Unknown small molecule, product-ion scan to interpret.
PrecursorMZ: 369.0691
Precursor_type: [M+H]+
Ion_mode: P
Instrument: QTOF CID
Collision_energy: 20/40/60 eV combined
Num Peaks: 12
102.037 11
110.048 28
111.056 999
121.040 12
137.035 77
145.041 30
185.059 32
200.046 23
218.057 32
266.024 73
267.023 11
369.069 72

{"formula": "C14H16N4O4S2", "smiles": "O=C(Nc1cnccc1O)c1cc(S(=O)(=O)N2CCSCC2)c[nH]1", "name": "N-(4-hydroxypyridin-3-yl)-4-(thiomorpholine-4-sulfonyl)-1H-pyrrole-2-carboxamide"}
